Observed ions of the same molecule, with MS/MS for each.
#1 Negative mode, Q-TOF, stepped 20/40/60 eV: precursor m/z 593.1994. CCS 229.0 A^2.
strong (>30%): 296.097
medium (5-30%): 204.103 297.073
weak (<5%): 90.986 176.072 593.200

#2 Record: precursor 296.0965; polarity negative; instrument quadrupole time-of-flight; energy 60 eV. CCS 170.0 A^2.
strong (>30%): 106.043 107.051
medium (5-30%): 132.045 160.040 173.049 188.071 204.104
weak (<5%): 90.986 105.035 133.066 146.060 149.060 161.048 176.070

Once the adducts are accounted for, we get 297.1033 from 593.1994 as [2M-H]-, 297.1038 from 296.0965 as [M-H]-.
- what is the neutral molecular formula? C14H19NO4S
- Fragment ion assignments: from the [2M-H]- precursor, 296.097 C14H18NO4S-; 204.103 C12H14NO2-; 176.072 C10H10NO2-
- Any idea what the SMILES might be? C1CS(=O)(=O)C(C)(C)CN1C(=O)c1ccc(C)c(O)c1
